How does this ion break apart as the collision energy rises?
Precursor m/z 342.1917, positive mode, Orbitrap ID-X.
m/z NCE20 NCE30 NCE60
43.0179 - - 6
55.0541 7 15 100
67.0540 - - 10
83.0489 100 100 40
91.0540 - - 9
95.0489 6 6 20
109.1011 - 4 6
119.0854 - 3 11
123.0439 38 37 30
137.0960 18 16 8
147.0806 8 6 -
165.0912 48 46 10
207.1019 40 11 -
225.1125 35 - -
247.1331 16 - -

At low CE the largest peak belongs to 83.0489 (C5H7O+); by high CE, 55.0541 (C4H7+) is largest.
In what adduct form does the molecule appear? [M+NH4]+
Interpreted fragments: 247.1331 C15H19O3+, 225.1125 C12H17O4+, 207.1019 C12H15O3+, 165.0912 C10H13O2+, 137.0960 C9H13O+, 123.0439 C7H7O2+, 119.0854 C9H11+, 95.0489 C6H7O+
Formula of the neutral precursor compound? C17H24O6
Enter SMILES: CC(C)C1C(OC(=O)C(C)=CC)C=C(CO)C(=O)C1OC(C)=O
Where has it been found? Sphaeranthus suaveolens
